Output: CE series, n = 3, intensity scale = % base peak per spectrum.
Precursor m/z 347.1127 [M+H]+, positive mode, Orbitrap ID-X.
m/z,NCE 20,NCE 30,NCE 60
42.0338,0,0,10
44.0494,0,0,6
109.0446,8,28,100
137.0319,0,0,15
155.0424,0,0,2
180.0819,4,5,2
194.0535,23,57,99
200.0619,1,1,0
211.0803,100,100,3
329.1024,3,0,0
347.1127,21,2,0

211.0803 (C6H10F3N4O+) rules the low-energy spectrum, and 109.0446 (C7H6F+) rules the high-energy one.
Based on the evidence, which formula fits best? C14H14F4N4O2
Deduced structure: Cn1c(C(F)(F)F)nn(CCNC(=O)Cc2ccc(F)cc2)c1=O
